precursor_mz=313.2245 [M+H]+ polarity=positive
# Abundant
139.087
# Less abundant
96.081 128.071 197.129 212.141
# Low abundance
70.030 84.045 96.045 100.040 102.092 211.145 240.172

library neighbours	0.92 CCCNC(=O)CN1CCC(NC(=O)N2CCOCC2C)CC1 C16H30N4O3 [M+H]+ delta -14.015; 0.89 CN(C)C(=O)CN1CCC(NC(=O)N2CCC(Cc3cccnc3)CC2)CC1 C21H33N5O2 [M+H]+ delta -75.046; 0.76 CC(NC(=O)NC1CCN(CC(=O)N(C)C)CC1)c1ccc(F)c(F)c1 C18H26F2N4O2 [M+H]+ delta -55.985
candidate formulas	C12H29FN4O4 (-0.2 ppm), C15H28N4O3 (+3.5 ppm), C13H25FN8 (-4.5 ppm), C15H28F4N2 (-5.2 ppm), C10H26F2N8O (-8.1 ppm); 10 CHNOPSFCl formulas within 10 ppm
formula	C15H28N4O3
fragments	212.141 C10H18N3O2+; 197.129 C10H17N2O2+; 139.087 C7H11N2O+; 128.071 C6H10NO2+; 96.081 C6H10N+
smiles	N1(C(=O)NC2CCN(CC(=O)N(C)C)CC2)CCCOCC1
name	N-{1-[(dimethylcarbamoyl)methyl]piperidin-4-yl}-1,4-oxazepane-4-carboxamide
instrument	Bruker timsTOF Pro 2
collision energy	40 eV
ccs	177.7
